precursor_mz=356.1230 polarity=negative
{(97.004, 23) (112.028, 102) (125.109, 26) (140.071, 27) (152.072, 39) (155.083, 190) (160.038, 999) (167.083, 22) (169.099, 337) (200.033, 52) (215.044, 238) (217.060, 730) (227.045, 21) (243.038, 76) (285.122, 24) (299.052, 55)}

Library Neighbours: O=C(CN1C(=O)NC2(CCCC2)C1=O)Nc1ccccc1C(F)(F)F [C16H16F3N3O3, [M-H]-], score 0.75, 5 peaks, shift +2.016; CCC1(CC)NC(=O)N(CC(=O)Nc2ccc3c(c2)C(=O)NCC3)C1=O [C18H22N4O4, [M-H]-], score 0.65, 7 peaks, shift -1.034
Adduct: [M-H]-
Formula: C16H18F3N3O3
Fragments: 299.052 C12H8F3N3O3-; 217.060 C9H8F3N2O-; 215.044 C9H6F3N2O-; 200.033 C9H5F3NO-; 169.099 C8H13N2O2-; 160.038 C7H5F3N-; 155.083 C7H11N2O2-; 112.028 C4H4N2O2-
Smiles: CC(C)CC1NC(=O)N(CC(=O)Nc2ccc(C(F)(F)F)cc2)C1=O
Instrument: Bruker timsTOF Pro 2
Collision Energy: 40 eV
Ccs: 182.4
